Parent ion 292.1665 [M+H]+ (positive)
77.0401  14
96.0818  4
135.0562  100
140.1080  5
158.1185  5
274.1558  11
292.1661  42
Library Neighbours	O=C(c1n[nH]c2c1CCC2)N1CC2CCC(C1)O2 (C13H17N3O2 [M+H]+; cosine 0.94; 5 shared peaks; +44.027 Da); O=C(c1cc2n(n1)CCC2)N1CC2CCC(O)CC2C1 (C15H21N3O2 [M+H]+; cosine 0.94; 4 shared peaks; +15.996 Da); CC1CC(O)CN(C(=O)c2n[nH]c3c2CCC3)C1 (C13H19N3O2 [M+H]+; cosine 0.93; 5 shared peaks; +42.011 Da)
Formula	C15H21N3O3
Precursor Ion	C15H22N3O3+
Fragments	274.1558 C15H20N3O2+; 158.1185 C8H16NO2+; 140.1080 C8H14NO+; 135.0562 C7H7N2O+; 96.0818 C6H10N+; 77.0401 C6H5+
Neutral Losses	H2O (water) to 274.1558
Groups	carboxylic acid; amide; piperidine; pyrazole
Smiles	O=C(O)CCC1CCCN(C(=O)c2cc(C3CC3)[nH]n2)C1
Instrument	Bruker timsTOF Pro 2
Collision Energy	stepped 20/40/60 eV
Ccs	168.2
